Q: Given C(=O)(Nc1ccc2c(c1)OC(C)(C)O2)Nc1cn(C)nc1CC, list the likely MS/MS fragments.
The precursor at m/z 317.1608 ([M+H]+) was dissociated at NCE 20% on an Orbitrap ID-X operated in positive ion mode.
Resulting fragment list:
strong (>30%): 152.0818 317.1609 166.0863
medium (5-30%): 126.1026 108.0445
